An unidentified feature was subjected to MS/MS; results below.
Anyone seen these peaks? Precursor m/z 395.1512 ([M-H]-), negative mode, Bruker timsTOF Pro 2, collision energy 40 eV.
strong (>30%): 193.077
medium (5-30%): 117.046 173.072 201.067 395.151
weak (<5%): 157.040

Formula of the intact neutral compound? C24H20N4O2. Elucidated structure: O=C(Nc1cccc(N2CCCC2=O)c1)c1ccc(-n2cnc3ccccc32)cc1.
